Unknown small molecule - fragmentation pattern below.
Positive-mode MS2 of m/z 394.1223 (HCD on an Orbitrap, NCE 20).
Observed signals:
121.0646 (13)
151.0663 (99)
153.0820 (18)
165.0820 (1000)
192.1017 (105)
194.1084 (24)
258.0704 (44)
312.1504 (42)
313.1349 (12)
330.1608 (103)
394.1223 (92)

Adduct [M+H]+ -> M = 394.1223 - 1.0073 = 393.1150 Da
Taking C18H20FN3O4S from the 71 candidates at 5 ppm (-2.1 ppm error, RDBE 10).
Interpreting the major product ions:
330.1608 C18H21FN3O2+, loss of sulfur dioxide (O2S)
312.1504 C18H19FN3O+, loss of H2O3S
258.0704 C10H13FN3O2S+, loss of C8H8O2
192.1017 C11H14NO2+, loss of C7H7FN2O2S
165.0820 C9H10FN2+, loss of C9H11NO4S
151.0663 C8H8FN2+, loss of C10H13NO4S
Candidate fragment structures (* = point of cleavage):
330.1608 *N(C)c1ccc(F)cc1N(*)CCNC(=O)COc1cccc(C)c1
192.1017 *CCNC(=O)COc1cccc(C)c1
With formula C18H20FN3O4S, the structure that explains the spectrum is Cc1cccc(OCC(=O)NCCN2c3cc(F)ccc3N(C)S2(=O)=O)c1.
